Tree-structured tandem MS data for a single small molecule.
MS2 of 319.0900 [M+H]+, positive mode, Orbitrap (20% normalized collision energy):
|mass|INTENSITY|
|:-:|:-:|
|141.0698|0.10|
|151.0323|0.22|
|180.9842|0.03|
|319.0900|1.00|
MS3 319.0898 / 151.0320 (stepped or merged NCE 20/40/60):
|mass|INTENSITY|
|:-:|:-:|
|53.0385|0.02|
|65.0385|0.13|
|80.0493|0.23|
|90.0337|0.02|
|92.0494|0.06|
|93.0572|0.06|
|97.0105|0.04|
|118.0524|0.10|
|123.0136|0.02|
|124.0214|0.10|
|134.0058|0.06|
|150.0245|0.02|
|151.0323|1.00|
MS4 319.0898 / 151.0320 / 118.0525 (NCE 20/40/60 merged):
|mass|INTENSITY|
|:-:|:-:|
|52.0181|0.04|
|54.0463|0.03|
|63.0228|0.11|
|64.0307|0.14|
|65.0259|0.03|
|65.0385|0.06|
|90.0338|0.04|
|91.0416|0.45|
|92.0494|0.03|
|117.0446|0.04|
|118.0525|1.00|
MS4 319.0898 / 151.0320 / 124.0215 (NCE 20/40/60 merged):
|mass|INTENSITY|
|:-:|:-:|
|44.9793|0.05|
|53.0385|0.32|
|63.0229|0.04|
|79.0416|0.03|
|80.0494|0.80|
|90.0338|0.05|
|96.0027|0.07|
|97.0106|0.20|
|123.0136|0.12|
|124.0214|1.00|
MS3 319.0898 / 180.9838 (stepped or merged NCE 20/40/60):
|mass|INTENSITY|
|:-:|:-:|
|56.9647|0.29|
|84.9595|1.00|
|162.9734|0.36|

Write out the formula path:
C19H15N2OS+, minus C12H8O gives C7H7N2S+, minus HS gives C7H6N2+
C19H15N2OS+, minus C12H8O gives C7H7N2S+, minus CHN gives C6H6NS+
Assigned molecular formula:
C19H14N2OS
Give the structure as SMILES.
O=C(Cc1cccc2ccccc12)Nc1ccc2scnc2c1
